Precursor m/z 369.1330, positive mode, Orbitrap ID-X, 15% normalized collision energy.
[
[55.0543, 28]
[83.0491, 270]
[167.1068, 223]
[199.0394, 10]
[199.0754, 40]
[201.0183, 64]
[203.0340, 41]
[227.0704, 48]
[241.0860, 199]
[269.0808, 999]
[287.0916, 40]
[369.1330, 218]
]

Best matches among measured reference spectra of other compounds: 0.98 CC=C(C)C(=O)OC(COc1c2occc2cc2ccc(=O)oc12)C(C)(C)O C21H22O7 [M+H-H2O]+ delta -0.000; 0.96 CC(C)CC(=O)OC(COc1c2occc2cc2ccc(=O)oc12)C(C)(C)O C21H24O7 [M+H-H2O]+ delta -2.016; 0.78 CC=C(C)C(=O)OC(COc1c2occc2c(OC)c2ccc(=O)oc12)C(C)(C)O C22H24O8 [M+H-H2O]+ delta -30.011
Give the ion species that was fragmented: [M+H-H2O]+
Chemical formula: C21H22O7
Q: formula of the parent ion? C21H21O6+
Note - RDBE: 11
Molecular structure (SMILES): CC=C(C)C(=O)OC(C)(C)C(O)COc1c2occc2cc2ccc(=O)oc12
